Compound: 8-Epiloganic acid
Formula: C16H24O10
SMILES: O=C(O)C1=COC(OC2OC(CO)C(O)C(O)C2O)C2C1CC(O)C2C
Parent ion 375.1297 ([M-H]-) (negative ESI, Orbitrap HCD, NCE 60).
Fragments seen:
169.0862=5, 151.0756=44, 133.0652=4,
125.0601=4, 113.0237=17, 107.0496=30,
101.0237=11, 99.0444=4, 95.0496=51,
89.0238=15, 85.0288=9, 71.0132=34,
69.0339=54, 59.0132=100, 57.0340=6,
55.0183=4
